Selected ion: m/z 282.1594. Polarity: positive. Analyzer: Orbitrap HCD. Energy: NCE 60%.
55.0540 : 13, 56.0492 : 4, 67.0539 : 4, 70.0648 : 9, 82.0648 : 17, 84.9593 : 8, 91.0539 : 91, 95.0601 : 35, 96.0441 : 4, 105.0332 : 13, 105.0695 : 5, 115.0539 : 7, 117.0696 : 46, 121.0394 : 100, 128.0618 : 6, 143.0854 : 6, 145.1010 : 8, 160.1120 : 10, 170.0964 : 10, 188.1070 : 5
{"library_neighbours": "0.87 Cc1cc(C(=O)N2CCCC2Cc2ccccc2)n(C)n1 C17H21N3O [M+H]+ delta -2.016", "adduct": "[M+H]+", "candidate_formulas": "C7H17F2N9O (-1.0 ppm), C17H19N3O (-2.4 ppm), C10H16FN9 (+3.0 ppm), C9H21ClFN7 (-3.5 ppm); 6 CHNOPSFCl formulas within 5 ppm", "formula": "C17H19N3O", "precursor_ion": "C17H20N3O+", "smiles": "c1ccccc1C1CCCCN1C(=O)Nc1ccncc1"}
